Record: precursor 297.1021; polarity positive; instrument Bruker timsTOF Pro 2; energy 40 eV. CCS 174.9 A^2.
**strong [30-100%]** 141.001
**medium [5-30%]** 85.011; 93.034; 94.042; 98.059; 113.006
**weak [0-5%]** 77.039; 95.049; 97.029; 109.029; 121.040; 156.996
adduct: [M+H]+
neutral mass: 296.0943
precursor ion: C12H17N4O3S+
fragments: 141.001 C6H5O2S+, 113.006 C5H5OS+, 93.034 C6H5O+
formula: C12H16N4O3S
rdbe: 7
groups: aniline nitrogen; sulfonamide; benzene ring
smiles: Cc1nn[nH]c1NS(=O)(=O)c1ccc(OC(C)C)cc1
